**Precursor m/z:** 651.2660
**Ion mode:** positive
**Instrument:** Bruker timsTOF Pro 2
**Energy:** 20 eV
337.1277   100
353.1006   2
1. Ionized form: [2M+Na]+
2. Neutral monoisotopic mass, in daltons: 314.1379
3. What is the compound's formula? C16H18N4O3
4. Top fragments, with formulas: 337.1277 C16H18N4NaO3+
